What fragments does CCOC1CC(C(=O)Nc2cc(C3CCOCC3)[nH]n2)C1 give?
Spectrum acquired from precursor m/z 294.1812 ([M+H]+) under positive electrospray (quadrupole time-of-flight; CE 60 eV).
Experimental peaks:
MZ = { 77.0393,79.0550,80.0501,96.0561,96.0815,106.0654,110.0717,118.0532,119.0608,120.0562,122.0353,133.0726,136.0512,138.1031,150.1028 };
ab = { 20,19,27,49,20,31,31,27,21,22,100,48,33,24,27 };
